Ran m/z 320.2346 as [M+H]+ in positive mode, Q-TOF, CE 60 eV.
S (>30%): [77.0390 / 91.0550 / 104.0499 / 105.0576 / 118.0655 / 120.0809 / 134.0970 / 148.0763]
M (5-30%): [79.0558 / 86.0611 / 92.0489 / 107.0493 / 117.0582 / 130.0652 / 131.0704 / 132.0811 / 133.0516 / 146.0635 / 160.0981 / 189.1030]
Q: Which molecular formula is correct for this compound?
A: C18H29N3O2
Q: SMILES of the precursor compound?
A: CC1CN(CCN(C)C(=O)c2ccccc2N(C)C)CC(C)O1
